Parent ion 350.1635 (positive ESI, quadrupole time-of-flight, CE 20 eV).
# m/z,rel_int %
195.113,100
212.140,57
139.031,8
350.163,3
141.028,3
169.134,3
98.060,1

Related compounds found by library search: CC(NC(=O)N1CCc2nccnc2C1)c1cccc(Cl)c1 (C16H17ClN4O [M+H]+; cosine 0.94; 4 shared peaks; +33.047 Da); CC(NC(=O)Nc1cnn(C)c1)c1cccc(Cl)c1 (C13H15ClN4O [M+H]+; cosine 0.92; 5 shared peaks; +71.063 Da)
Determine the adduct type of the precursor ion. [M+H]+
Mass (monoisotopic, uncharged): 349.1557
Formula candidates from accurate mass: C18H24ClN3O2 (+1.5 ppm), C8H22ClF2N9O2 (+2.6 ppm), C10H21FN9O2P (+6.4 ppm), C14H20ClN9 (+9.2 ppm), C10H25ClFN5O5 (+9.7 ppm); 52 CHNOPSFCl formulas within 10 ppm
Identify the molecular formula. C18H24ClN3O2
Ion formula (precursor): C18H25ClN3O2+
Which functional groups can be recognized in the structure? amide; urea; benzene ring; pyrrolidine; aryl chloride
SMILES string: C(=O)(NC(C)c1ccc(Cl)cc1)N1CCC(C(=O)N2CCCC2)C1
Compound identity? N-[(1R)-1-(4-chlorophenyl)ethyl]-3-(pyrrolidine-1-carbonyl)pyrrolidine-1-carboxamide
